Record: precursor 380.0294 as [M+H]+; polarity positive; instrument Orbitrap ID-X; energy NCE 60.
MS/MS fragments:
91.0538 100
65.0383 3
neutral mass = 379.0216
formula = C16H14ClN3O2S2
smiles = CS(=O)(=O)n1nc(-c2ccc(Cl)cc2)nc1SCc1ccccc1
